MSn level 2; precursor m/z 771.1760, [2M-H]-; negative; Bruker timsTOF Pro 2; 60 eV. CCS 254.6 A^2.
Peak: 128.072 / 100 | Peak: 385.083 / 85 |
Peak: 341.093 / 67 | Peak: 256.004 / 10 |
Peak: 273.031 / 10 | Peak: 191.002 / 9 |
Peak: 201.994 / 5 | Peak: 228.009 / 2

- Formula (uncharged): C17H17F3N2O3S
- Which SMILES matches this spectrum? FC(F)(F)c1ccc2sc(CCC(=O)N3CCC(C)(C(=O)O)C3)nc2c1
- Assigned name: 3-methyl-1-{3-[5-(trifluoromethyl)-1,3-benzothiazol-2-yl]propanoyl}pyrrolidine-3-carboxylic acid
